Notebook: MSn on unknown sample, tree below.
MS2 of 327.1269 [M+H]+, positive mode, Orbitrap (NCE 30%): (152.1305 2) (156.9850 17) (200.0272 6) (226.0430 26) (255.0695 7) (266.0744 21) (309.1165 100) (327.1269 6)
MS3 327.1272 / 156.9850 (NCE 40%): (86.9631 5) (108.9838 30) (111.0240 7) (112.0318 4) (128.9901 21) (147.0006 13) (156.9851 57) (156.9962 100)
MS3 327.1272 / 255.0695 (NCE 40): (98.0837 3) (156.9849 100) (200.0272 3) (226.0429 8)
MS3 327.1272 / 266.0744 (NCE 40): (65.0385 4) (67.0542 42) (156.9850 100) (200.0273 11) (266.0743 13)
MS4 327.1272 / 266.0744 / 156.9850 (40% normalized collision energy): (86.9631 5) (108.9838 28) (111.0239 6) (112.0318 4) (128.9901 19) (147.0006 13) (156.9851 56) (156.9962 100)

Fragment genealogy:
C16H21ClFN2O2+, minus C9H18N2O gives C7H3ClFO+
C16H21ClFN2O2+, minus C4H8O gives C12H13ClFN2O+
C16H21ClFN2O2+, minus C2H7NO gives C14H14ClFNO+, minus C7H11N gives C7H3ClFO+
FORMULA	C16H20ClFN2O2
SMILES	O=C(c1c(F)cccc1Cl)N1CCN(CC(O)C2CC2)CC1
